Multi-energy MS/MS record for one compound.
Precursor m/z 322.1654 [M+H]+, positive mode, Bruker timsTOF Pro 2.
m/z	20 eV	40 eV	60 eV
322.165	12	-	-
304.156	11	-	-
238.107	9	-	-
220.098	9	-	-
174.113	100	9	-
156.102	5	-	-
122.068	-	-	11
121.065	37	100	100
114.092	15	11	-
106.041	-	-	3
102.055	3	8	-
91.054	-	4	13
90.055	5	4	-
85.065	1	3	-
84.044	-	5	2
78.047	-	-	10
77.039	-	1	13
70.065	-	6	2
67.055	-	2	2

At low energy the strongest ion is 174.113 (C8H16NO3+), but at high energy 121.065 (C8H9O+) outgrows it.
So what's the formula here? C17H23NO5. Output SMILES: COc1ccc(CC(=O)N(CCC(=O)O)C2CCOCC2)cc1. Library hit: 3-[2-(4-methoxyphenyl)-N-(oxan-4-yl)acetamido]propanoic acid.
